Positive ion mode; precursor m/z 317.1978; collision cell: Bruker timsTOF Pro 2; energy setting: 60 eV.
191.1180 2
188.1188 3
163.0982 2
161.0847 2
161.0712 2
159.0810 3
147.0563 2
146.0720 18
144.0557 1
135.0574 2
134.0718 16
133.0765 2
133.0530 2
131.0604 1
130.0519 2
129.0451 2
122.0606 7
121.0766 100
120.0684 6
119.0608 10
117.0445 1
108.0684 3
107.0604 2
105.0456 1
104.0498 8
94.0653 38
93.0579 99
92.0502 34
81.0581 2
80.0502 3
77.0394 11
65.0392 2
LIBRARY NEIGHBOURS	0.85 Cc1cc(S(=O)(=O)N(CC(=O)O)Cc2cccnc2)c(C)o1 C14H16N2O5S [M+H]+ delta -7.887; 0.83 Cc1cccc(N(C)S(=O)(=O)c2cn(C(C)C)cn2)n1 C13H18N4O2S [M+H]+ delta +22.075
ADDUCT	[M+H]+
NEUTRAL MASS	316.1899
FORMULA	C17H24N4O2
FRAGMENTS	146.0720 C8H8N3+; 134.0718 C7H8N3+; 121.0766 C7H9N2+; 119.0608 C7H7N2+; 94.0653 C6H8N+; 93.0579 C6H7N+; 92.0502 C6H6N+; 77.0394 C6H5+
DIAGNOSTIC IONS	77.0394 = phenyl
SMILES	o1nc(CNc2cccc(NC(=O)CCC)c2)nc1CC(C)C
NAME	N-[3-({[5-(2-methylpropyl)-1,2,4-oxadiazol-3-yl]methyl}amino)phenyl]butanamide
